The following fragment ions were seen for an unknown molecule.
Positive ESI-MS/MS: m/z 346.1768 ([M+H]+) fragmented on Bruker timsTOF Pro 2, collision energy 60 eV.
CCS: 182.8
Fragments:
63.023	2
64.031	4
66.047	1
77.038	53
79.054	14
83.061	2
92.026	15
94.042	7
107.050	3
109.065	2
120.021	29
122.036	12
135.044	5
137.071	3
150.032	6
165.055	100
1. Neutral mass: 345.1689
2. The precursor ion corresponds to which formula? C18H24N3O4+
3. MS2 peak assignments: 165.055 C9H9O3+; 79.054 C6H7+; 77.038 C6H5+
4. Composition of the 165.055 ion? C9H9O3+
5. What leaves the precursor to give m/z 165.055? C9H15N3O
6. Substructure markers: 135.044 = methylenedioxybenzyl or methoxybenzoyl, 107.050 = hydroxybenzyl, 77.038 = phenyl
7. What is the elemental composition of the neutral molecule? C18H23N3O4
8. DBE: 9
9. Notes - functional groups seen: methoxy, secondary amine, benzene ring, pyrazole
10. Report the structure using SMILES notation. COc1cc(CNCC2CCOC2c2ccnn2C)cc2c1OCO2
11. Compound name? [(7-methoxy-1,3-dioxaindan-5-yl)methyl]({[(2R,3S)-2-(1-methyl-1H-pyrazol-5-yl)oxolan-3-yl]methyl})amine
